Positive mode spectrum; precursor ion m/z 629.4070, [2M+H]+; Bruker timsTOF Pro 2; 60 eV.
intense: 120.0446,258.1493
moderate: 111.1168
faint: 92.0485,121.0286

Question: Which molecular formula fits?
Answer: C19H26N2O2
Question: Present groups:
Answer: amide, benzene ring
Question: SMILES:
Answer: c1cc(NC(=O)C2CCCC(C)(C)C2)ccc1C(=O)NC1CC1
